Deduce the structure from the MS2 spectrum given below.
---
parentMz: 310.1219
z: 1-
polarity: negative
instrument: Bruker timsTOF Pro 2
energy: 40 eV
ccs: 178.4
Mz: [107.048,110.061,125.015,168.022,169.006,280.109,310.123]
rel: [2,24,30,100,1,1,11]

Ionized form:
[M-H]-
Empirical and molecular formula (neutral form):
C16H22ClNO3
Name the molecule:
4-chloro-N-[3-hydroxy-1-(oxan-4-yl)propyl]-3-methylbenzamide
Top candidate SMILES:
Cc1cc(C(=O)NC(CCO)C2CCOCC2)ccc1Cl
